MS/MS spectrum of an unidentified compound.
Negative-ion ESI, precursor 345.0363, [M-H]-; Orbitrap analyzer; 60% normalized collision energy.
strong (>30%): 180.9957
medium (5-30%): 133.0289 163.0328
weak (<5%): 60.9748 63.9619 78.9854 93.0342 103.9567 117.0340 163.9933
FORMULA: C16H14N2O3S2
GROUPS: amide, benzene ring, thiazole
SMILES: Cc1nc2cc(NC(=O)c3ccccc3S(C)(=O)=O)ccc2s1
